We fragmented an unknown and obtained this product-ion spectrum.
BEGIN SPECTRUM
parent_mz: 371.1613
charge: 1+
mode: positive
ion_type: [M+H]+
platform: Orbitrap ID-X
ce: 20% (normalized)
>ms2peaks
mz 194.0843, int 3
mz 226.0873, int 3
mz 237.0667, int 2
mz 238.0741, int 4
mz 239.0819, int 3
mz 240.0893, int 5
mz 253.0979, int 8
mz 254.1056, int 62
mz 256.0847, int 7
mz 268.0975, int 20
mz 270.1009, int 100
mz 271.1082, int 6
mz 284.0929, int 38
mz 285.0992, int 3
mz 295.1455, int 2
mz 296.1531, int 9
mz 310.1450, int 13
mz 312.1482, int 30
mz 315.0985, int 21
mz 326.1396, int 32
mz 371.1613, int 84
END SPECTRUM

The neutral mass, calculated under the [M+H]+ assumption, is 371.1613 - 1.0073 = 370.1540 Da.
How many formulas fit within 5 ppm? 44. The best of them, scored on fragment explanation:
C13H22N8O3S +1.3 ppm, 94%
C20H22N2O5 +3.1 ppm, 100%
C18H24F2N2O2S +3.7 ppm, 72%
C17H26ClF3O3 +4.8 ppm, 70%
C8H22F4N8O2S +4.8 ppm, 90%
Looks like C20H22N2O5 is the answer: fragments fit, +3.1 ppm, RDBE 11.
Subformula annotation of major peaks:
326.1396 C19H20NO4+, loss of CH3NO
312.1482 C18H20N2O3+, loss of C2H3O2
284.0929 C16H14NO4+, loss of C4H9NO
270.1009 C15H14N2O3+, loss of C5H9O2
254.1056 C15H14N2O2+, loss of C5H9O3
Give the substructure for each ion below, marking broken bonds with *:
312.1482 *c1c(C)nc(C)c(C(=O)OCC(C)C)c1-c1ccccc1N=O
284.0929 *OC(=O)c1c(C)nc(C)c(C(=O)OC)c1-c1ccccc1*
270.1009 *c1c(C)nc(C)c(C(=O)OC)c1-c1ccccc1N=O
Final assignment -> Dehydronitrosonisoldipine, C20H22N2O5, COC(=O)c1c(C)nc(C)c(C(=O)OCC(C)C)c1-c1ccccc1N=O
